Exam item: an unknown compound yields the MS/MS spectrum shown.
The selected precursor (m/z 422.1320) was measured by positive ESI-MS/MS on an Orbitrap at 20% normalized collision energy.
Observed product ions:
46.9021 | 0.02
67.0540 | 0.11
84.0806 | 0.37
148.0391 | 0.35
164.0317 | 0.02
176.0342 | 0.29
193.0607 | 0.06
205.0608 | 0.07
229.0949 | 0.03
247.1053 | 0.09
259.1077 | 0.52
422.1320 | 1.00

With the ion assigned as [M+H]+, the free molecule has mass 422.1320 - 1.0073 = 421.1247.
Of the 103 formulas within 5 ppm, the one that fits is C20H18F3N3O4 (-0.5 ppm, RDBE 12).
Candidate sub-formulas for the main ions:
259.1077 C14H15N2O3+, loss of C6H4F3NO
247.1053 C11H14F3N2O+, loss of C9H5NO3
229.0949 C11H12F3N2+, loss of C9H7NO4
205.0608 C10H9N2O3+, loss of C10H10F3NO
193.0607 C9H9N2O3+, loss of C11H10F3NO
176.0342 C9H6NO3+, loss of C11H13F3N2O
148.0391 C8H6NO2+, loss of C12H13F3N2O2
84.0806 C5H10N+, loss of C15H9F3N2O4
67.0540 C5H7+, loss of C15H12F3N3O4
Suggested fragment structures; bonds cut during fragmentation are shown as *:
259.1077 *CC1CCN(C(=O)Cn2c(=O)oc3ccccc32)C1
247.1053 *N1CCC(COc2cccc(C(F)(F)F)n2)C1
193.0607 *N(*)C(=O)Cn1c(=O)oc2ccccc21
176.0342 *C(=O)Cn1c(=O)oc2ccccc21
Candidate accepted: O=C(Cn1c(=O)oc2ccccc21)N1CCC(COc2cccc(C(F)(F)F)n2)C1, C20H18F3N3O4.
